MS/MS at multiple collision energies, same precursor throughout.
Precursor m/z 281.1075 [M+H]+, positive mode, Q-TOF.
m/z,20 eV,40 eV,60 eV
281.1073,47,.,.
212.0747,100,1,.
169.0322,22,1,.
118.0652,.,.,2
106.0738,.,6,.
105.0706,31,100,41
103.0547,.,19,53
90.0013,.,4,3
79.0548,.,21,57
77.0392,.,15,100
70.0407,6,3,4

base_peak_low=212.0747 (C10H14NO2S+); base_peak_high=77.0392 (C6H5+)
FORMULA: C12H16N4O2S
NAME: 2-ethyl-N-[2-(4H-1,2,4-triazol-4-yl)ethyl]benzene-1-sulfonamide
SMILES: CCc1ccccc1S(=O)(=O)NCCn1cnnc1
